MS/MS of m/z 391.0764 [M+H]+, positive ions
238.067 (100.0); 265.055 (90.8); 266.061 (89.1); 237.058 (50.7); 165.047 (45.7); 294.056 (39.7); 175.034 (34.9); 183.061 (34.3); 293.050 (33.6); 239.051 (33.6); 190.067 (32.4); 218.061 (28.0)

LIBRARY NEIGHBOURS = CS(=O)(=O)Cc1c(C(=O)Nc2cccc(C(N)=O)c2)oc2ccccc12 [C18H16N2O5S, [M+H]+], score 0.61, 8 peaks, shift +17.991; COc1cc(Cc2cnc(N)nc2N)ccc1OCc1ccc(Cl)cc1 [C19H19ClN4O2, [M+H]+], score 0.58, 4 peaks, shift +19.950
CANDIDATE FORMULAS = C18H15FN2O5S (+1.4 ppm), C10H16F6N2O5S (+1.8 ppm), C19H17ClFN2O2P (-2.3 ppm), C16H12ClF5N4 (+5.3 ppm); 214 CHNOPSFCl formulas within 10 ppm
FORMULA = C18H15FN2O5S
FRAGMENTS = 294.056 C17H9FNO3+, 266.061 C16H9FNO2+, 239.051 C15H8FO2+, 238.067 C15H9FNO+
RDBE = 12
GROUPS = amide; sulfone; benzene ring; furan; aryl fluoride
SMILES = CS(=O)(=O)Cc1c(C(=O)Nc2ccc(F)c(C(N)=O)c2)oc2ccccc12
NAME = N-(3-carbamoyl-4-fluorophenyl)-3-(methanesulfonylmethyl)-1-benzofuran-2-carboxamide
INSTRUMENT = Bruker timsTOF Pro 2
COLLISION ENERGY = 60 eV
CCS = 190.5
